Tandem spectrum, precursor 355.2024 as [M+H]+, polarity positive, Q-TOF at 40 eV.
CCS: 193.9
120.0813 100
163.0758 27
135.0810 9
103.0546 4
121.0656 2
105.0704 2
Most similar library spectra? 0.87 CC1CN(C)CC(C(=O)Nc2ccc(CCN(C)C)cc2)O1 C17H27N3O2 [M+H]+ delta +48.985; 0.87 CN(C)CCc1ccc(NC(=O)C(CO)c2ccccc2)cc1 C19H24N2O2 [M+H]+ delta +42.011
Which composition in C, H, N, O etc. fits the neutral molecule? C21H26N2O3
Top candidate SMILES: COc1ccc2c(c1)CC(C(=O)Nc1ccc(CCN(C)C)cc1)CO2
